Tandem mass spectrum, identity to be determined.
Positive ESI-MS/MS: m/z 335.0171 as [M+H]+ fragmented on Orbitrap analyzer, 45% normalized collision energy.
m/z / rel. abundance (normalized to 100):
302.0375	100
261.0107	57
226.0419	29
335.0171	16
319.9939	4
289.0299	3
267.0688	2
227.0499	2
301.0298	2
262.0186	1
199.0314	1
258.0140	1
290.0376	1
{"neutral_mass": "334.0098", "precursor_ion": "C16H13Cl2N2S+", "fragments": "319.9939 C15H10Cl2N2S+; 261.0107 C14H9Cl2N+; 226.0419 C14H9ClN+", "neutral_losses": "CH3 (a methyl radical) to 319.9939", "formula": "C16H12Cl2N2S", "rdbe": "11", "groups": "aniline nitrogen; benzene ring; aryl chloride", "smiles": "CN1C(=S)CN=C(c2ccccc2Cl)c2cc(Cl)ccc21"}
